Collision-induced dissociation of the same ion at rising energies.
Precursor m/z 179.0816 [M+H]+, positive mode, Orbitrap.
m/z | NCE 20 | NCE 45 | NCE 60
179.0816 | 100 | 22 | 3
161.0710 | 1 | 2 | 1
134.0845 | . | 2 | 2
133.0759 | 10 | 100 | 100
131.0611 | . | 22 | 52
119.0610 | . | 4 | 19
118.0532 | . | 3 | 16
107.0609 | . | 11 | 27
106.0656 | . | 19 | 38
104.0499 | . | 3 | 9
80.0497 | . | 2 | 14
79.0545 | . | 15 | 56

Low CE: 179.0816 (C9H11N2O2+) most intense. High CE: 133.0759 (C8H9N2+) most intense.
1. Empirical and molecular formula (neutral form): C9H10N2O2
2. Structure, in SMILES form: O=C(O)C1CCc2ncncc2C1
